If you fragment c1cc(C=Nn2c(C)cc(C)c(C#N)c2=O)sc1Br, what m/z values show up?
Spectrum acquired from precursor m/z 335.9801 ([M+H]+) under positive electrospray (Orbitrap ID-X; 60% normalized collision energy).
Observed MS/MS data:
[108.9977, 100]
[187.9163, 75]
[149.0706, 64]
[116.9331, 28]
[81.9868, 26]
[131.0601, 10]
[160.9053, 8]
[104.0491, 6]
